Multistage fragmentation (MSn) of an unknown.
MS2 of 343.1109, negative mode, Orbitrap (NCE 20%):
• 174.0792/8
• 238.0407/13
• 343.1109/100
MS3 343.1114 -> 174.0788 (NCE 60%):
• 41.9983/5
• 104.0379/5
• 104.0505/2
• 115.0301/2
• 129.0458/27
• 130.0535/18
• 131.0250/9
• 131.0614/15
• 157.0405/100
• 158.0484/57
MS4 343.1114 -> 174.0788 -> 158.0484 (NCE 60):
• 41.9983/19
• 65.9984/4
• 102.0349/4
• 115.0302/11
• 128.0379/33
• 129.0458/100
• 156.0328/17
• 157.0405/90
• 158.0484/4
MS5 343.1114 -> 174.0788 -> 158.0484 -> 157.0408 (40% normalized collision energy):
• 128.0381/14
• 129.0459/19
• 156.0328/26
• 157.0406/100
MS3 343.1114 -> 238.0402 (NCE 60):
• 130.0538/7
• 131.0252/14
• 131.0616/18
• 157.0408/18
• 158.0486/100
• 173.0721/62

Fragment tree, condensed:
C18H19N2O3S- -(C8H9O2S)-> C10H10N2O- -(CH4)-> C9H6N2O- -(H)-> C9H5N2O-
C18H19N2O3S- -(C8H9)-> C10H10N2O3S-
adduct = [M-H]-
formula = C18H20N2O3S
smiles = S(=O)(=O)(Cc1cccc(C)c1)Nc1ccc2c(c1)CCC(=O)N2C
